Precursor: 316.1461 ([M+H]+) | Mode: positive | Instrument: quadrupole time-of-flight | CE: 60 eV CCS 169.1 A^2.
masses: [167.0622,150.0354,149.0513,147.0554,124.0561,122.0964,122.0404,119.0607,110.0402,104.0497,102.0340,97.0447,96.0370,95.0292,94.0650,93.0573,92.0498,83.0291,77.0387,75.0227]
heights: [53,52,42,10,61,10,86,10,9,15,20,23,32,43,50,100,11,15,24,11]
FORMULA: C17H18FN3O2
SMILES: CCN(C(=O)CNc1ccc(F)c(C(N)=O)c1)c1ccccc1
